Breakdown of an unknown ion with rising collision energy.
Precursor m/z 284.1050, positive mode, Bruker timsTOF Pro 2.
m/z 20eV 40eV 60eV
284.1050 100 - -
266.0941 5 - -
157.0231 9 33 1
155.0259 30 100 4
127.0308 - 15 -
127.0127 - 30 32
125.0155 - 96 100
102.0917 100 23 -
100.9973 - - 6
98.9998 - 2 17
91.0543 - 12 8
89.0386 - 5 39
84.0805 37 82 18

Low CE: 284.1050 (C14H19ClNO3+) most intense. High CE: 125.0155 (C7H6Cl+) most intense.
Question: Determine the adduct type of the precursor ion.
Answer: [M+H]+
Question: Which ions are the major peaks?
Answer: 155.0259 C8H8ClO+; 127.0308 C7H8Cl+; 125.0155 C7H6Cl+; 102.0917 C5H12NO+; 98.9998 C5H4Cl+; 91.0543 C7H7+; 89.0386 C7H5+; 84.0805 C5H10N+
Question: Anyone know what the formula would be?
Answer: C14H18ClNO3
Question: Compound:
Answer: 2-(5-chloro-2-methoxyphenyl)-1-(3-hydroxypiperidin-1-yl)ethan-1-one
Question: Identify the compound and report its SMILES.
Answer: COc1ccc(Cl)cc1CC(=O)N1CCCC(O)C1
